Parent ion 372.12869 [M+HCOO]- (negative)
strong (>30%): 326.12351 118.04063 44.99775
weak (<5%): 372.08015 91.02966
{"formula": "C14H16F3N5O", "fragments": "326.12351 C14H15F3N5O-, 118.04063 C6H4N3-", "neutral_losses": "CH2O2 (formic acid from the adduct) to 326.12351", "smiles": "N1(CC(F)(F)F)CCC(NC(=O)c2cnn3ccncc23)CC1", "instrument": "Orbitrap ID-X", "collision_energy": "stepped or merged NCE 15/20/60"}
